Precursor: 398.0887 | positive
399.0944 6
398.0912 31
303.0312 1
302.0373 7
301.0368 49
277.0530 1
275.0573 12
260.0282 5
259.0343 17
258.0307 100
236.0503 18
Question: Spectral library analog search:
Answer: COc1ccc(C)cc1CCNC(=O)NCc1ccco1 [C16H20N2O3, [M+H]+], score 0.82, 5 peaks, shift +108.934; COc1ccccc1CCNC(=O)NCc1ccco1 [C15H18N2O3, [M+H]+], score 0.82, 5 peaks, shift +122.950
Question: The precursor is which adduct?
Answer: [M+Na]+
Question: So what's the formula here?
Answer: C16H17N5O4S
Question: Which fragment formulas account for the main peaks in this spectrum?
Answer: 301.0368 C11H10N4NaO3S+, 275.0573 C10H12N4NaO2S+, 258.0307 C10H9N3NaO2S+
Question: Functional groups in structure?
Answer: amide, imide, urea, thioether, furan
Question: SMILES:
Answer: c1(C)occc1-c1nnc(SCC(=O)NC(=O)NCc2ccco2)n1C
Question: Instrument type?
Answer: Bruker timsTOF Pro 2
Question: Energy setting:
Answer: 20 eV
Question: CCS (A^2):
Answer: 182.2
